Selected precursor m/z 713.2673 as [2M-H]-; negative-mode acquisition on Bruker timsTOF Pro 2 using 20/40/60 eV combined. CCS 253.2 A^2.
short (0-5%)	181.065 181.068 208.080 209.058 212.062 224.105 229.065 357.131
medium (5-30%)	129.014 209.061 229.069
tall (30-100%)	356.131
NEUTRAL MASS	357.1388
FORMULA	C17H21F2NO5
PRECURSOR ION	C34H41F4N2O10-
RDBE	7
SMILES	CC(C)C(Oc1ccc(F)cc1F)C(=O)N1CCOC(CC(=O)O)C1
